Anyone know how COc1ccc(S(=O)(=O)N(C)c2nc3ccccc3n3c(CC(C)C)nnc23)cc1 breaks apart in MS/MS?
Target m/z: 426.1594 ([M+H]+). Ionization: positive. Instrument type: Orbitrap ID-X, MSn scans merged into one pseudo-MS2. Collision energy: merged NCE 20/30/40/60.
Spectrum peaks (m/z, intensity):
m/z          intensity    Annotation
--------------------------------------
426.1590     0.841        C21H24N5O3S+
255.1479     0.485
213.1008     0.536
171.0109     1.000        C7H7O3S+
135.0550     0.291
95.0489      0.248        C6H7O+
92.0255      0.353        C6H4O+
77.0384      0.315        C6H5+
